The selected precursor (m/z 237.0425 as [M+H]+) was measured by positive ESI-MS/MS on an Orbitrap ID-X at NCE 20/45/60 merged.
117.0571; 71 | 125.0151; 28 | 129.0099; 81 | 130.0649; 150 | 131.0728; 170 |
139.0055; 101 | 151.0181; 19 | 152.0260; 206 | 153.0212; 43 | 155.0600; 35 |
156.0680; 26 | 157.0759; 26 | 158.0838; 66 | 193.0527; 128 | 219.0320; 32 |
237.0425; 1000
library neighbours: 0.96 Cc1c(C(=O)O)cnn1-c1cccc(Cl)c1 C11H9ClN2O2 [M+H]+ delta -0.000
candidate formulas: C11H9ClN2O2 (-0.1 ppm), C9H5FN4O3 (+2.8 ppm), C7H7F3N4S (+3.7 ppm), C6H12ClF3N2S (-4.1 ppm), C8H10ClFN2O3 (-5.0 ppm); 13 CHNOPSFCl formulas within 5 ppm
formula: C11H9ClN2O2
fragments: 219.0320 C11H8ClN2O+; 193.0527 C10H10ClN2+; 158.0838 C10H10N2+; 155.0600 C10H7N2+
neutral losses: H2O (water) to 219.0320; CO2 (carbon dioxide) to 193.0527
groups: carboxylic acid; benzene ring; pyrazole; aryl chloride
smiles: Cc1c(C(=O)O)cnn1-c1ccc(Cl)cc1
